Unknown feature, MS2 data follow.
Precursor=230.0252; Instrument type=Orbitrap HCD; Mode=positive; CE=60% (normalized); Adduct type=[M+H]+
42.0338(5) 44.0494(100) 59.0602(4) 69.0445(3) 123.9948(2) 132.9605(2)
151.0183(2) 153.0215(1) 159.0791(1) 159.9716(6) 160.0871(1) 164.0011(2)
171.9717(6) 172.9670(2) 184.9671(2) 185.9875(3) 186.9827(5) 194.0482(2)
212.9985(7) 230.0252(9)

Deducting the [M+H]+ adduct from the precursor gives 230.0252 - 1.0073 = 229.0179 Da.
5 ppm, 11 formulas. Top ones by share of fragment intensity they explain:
C6H12ClNO4S +1.6 ppm, 81%
C5H12NO5PS +2.4 ppm, 80%
C9H9Cl2N3 +2.5 ppm, 99%
The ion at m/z 159.9716 discriminates the candidates: C9H9Cl2N3 gives C6H4Cl2N+, while C6H12ClNO4S offers no subformula.
Looks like C9H9Cl2N3 is the answer: fragments fit, +2.5 ppm, RDBE 6.
MS2 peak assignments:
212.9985 C9H7Cl2N2+, loss of ammonia (H3N)
186.9827 C7H5Cl2N2+, loss of C2H5N
171.9717 C7H4Cl2N+, loss of C2H6N2
159.9716 C6H4Cl2N+, loss of C3H6N2
69.0445 C3H5N2+, loss of C6H5Cl2N
44.0494 C2H6N+, loss of C7H4Cl2N2
42.0338 C2H4N+, loss of C7H6Cl2N2
Parts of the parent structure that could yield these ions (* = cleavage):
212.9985 *CCN=C(*)Nc1c(Cl)cccc1Cl
186.9827 *N=C(*)Nc1c(Cl)cccc1Cl
159.9716 *Nc1c(Cl)cccc1Cl
69.0445 *C1=NCCN1
The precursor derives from clonidine (C9H9Cl2N3), SMILES Clc1cccc(Cl)c1NC1=NCCN1.
Compound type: Benzene and substituted derivatives / Halobenzenes
